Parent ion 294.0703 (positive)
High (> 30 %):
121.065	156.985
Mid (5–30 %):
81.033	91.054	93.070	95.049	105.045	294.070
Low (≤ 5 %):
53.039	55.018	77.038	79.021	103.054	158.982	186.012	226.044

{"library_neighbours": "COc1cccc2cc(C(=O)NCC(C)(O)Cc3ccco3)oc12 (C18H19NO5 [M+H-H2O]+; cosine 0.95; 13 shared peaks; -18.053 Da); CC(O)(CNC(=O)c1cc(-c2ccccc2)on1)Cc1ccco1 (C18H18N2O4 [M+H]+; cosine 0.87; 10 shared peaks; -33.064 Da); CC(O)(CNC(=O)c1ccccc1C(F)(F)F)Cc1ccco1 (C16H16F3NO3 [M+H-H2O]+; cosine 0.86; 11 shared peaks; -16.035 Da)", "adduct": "[M+H-H2O]+", "formula": "C15H15ClFNO3", "fragments": "226.044 C11H10ClFNO+; 156.985 C7H3ClFO+; 121.065 C8H9O+; 95.049 C6H7O+; 93.070 C7H9+; 91.054 C7H7+; 81.033 C5H5O+; 53.039 C4H5+", "diagnostic_ions": "77.038 = phenyl", "rdbe": "8", "smiles": "CC(O)(CNC(=O)c1c(F)cccc1Cl)Cc1ccco1", "instrument": "Orbitrap ID-X", "collision_energy": "NCE 20/30/60 merged"}
